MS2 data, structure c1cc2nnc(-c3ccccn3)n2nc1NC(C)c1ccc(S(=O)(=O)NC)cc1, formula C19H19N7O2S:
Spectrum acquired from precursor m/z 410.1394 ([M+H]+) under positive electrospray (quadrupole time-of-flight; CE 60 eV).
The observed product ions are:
LARGE [30-100%]: 105.045 119.073 [C8H9N+] 134.097 213.089 [C10H9N6+] | MEDIUM [5-30%]: 77.039 [C6H5+] 78.034 [C5H4N+] 91.054 [C7H7+] 103.054 [C8H7+] 118.066 [C8H8N+] 121.065 184.075 186.078 198.079 [C10H8N5+] 212.081 315.136 [C18H15N6+] | SMALL [0-5%]: 130.065
Ion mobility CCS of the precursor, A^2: 191.1
